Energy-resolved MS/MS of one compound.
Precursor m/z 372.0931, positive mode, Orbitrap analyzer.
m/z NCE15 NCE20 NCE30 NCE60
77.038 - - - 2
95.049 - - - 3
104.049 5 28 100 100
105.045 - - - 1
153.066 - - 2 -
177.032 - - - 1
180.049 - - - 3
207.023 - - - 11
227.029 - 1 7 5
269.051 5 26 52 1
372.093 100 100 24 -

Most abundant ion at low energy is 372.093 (C17H12F6N3+); at high energy it is 104.049 (C7H6N+).
What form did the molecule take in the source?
[M+H]+
Main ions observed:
269.051 C10H7F6N2+, 104.049 C7H6N+
So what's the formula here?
C17H11F6N3
Which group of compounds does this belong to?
1,3,5-triazines
Predicted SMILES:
FC(F)(F)C1(C(F)(F)F)N=C(c2ccccc2)NC(c2ccccc2)=N1
